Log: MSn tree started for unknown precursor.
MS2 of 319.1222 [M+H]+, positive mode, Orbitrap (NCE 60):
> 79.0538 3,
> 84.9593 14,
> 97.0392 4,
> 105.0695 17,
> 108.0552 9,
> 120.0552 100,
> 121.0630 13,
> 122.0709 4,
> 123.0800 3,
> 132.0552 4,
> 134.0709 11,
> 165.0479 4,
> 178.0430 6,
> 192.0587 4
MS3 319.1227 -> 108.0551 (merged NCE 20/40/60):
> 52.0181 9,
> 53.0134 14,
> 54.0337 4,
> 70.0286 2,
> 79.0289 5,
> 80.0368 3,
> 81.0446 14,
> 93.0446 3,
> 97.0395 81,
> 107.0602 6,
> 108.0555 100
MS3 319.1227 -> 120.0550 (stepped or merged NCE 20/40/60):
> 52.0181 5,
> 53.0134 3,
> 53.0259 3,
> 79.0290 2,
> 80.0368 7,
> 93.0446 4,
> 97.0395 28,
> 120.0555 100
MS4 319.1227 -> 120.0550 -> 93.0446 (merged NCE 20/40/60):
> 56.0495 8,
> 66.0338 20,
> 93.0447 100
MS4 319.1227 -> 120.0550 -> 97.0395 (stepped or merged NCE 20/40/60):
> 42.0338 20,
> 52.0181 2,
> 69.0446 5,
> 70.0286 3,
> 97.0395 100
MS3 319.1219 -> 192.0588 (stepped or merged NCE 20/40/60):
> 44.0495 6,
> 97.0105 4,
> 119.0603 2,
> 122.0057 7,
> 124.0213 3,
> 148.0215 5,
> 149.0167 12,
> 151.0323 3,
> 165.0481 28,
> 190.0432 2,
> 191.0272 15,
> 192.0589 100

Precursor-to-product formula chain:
C15H19N4O2S+ -(C10H13NO2S)-> C5H6N3+
C15H19N4O2S+ -(C9H13NO2S)-> C6H6N3+ -(CHN)-> C5H5N2+
Q: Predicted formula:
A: C15H18N4O2S
Q: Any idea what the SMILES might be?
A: Cc1ccc(C)c(S(=O)(=O)N2CC(Nc3ncccn3)C2)c1
